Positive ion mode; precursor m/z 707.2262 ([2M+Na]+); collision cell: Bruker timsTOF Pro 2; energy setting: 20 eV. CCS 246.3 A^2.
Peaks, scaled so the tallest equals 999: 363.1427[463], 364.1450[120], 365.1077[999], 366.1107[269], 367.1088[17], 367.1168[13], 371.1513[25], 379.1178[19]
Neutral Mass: 342.1180
Formula: C19H16F2N2O2
